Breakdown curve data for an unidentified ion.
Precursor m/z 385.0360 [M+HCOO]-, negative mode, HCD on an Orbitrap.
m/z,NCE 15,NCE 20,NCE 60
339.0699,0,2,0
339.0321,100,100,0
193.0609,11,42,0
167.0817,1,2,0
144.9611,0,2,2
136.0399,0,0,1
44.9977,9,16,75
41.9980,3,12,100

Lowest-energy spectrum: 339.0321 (C15H13Cl2N2O3-) on top. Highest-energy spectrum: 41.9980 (CNO-) on top.
Question: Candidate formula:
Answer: C15H14Cl2N2O3
Question: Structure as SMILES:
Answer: O=C(NCCCNC(=O)c1cc(Cl)ccc1Cl)c1ccco1
